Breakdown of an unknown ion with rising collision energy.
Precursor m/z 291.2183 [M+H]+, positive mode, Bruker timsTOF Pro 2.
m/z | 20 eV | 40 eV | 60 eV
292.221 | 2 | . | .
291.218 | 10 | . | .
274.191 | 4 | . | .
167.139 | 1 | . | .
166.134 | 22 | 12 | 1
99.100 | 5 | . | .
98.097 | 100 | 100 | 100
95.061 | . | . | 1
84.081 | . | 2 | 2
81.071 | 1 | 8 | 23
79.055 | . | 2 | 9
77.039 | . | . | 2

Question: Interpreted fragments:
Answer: 166.134 C9H16N3+, 98.097 C6H12N+, 81.071 C6H9+
Question: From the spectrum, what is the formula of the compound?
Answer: C16H26N4O
Question: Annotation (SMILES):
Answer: Cn1nccc1C1CCN(C(=O)C2(N)CCCCC2)CC1
